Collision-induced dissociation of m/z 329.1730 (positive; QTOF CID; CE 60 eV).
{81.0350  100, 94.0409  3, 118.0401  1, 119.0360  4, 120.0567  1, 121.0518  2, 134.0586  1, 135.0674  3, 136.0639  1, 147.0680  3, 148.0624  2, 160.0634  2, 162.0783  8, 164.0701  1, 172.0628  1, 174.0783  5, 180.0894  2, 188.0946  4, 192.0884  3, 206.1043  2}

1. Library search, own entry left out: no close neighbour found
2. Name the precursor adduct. [M+H]+
3. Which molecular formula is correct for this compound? C16H20N6O2
4. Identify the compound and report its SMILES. OCCn1ncc2c(N3CCN(Cc4ccco4)CC3)ncnc21
